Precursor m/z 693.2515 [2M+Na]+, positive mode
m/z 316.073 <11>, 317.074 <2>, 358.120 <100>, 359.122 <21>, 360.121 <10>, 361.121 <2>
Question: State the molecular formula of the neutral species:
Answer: C16H21N3O3S
Question: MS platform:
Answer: Bruker timsTOF Pro 2
Question: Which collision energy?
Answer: 40 eV
Question: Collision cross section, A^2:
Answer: 261.8
